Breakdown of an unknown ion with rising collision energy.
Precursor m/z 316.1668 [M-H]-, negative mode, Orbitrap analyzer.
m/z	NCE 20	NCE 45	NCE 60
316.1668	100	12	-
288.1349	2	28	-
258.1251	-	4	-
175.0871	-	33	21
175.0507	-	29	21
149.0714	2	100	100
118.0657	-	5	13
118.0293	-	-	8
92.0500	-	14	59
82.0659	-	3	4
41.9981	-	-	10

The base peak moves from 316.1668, C17H22N3O3-, at the lowest energy to 149.0714, C8H9N2O-, at the highest.
1. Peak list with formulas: 288.1349 C15H18N3O3-; 175.0871 C10H11N2O-; 175.0507 C9H7N2O2-; 149.0714 C8H9N2O-; 118.0657 C8H8N-; 92.0500 C6H6N-; 41.9981 CNO-
2. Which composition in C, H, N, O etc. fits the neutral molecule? C17H23N3O3
3. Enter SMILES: CNC(=O)c1cccc(NC(=O)C2(N3CCOCC3)CCC2)c1
